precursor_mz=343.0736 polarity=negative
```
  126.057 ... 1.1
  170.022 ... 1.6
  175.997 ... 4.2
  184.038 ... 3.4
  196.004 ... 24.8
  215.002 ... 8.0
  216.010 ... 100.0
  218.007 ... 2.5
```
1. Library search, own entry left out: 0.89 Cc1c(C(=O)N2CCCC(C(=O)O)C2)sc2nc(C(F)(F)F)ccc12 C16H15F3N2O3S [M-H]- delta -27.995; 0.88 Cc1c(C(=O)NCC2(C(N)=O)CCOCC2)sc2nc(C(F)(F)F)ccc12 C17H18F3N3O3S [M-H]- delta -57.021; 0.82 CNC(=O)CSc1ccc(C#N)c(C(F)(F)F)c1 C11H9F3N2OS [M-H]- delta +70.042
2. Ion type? [M-H]-
3. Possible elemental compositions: C15H15F3N2O2S (+0.7 ppm), C17H19ClF2OS (-1.3 ppm), C9H17FN4O7S (+2.0 ppm), C14H14F2N2O6 (-3.2 ppm), C9H17F5N2O4S (-5.9 ppm); 110 CHNOPSFCl formulas within 10 ppm
4. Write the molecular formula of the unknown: C15H15F3N2O2S
5. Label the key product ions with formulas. 216.010 C9H5F3NS-; 215.002 C9H4F3NS-; 196.004 C9H4F2NS-
6. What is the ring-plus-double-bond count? 8
7. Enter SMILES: Cc1c(C(=O)NCC2(O)CCC2)sc2nc(C(F)(F)F)ccc12
8. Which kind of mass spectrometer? Bruker timsTOF Pro 2
9. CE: 40 eV
10. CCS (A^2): 176.6
